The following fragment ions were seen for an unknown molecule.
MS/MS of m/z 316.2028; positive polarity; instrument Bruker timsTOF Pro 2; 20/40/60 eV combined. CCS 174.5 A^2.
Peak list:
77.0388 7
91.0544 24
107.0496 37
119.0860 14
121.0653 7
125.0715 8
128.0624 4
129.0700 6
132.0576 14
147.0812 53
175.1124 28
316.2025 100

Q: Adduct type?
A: [M+H]+
Q: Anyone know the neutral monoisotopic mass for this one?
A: 315.1947
Q: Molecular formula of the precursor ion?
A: C18H26N3O2+
Q: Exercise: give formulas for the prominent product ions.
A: 175.1124 C12H15O+, 147.0812 C10H11O+, 132.0576 C7H6N3+, 125.0715 C6H9N2O+, 121.0653 C8H9O+, 119.0860 C9H11+, 107.0496 C7H7O+, 91.0544 C7H7+
Q: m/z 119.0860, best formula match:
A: C9H11+
Q: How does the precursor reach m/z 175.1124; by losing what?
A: C6H11N3O
Q: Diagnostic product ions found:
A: 91.0544 = benzyl/tropylium, 77.0388 = phenyl
Q: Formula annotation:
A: C18H25N3O2
Q: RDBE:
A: 8
Q: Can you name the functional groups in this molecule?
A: tertiary amine; benzene ring; pyrrolidine
Q: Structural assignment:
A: CCOc1ccc(C2CCCN2CCCc2nc(C)no2)cc1
